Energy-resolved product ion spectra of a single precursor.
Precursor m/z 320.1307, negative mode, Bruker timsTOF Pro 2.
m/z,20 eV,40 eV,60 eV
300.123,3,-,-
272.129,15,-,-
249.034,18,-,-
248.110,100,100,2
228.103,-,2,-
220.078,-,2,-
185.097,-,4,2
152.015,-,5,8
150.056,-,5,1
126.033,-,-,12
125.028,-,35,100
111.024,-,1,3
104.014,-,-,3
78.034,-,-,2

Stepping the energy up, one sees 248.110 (C14H15FNO2-) lose its lead to 125.028 (C6H4FNO-).
ADDUCT	[M-H]-
FRAGMENTS	272.129 C16H18NO3-, 248.110 C14H15FNO2-, 125.028 C6H4FNO-
FORMULA	C17H20FNO4
NAME	2-{4-[2-(cyclohex-1-en-1-yl)acetamido]-2-fluorophenoxy}propanoic acid
SMILES	CC(Oc1ccc(NC(=O)CC2=CCCCC2)cc1F)C(=O)O
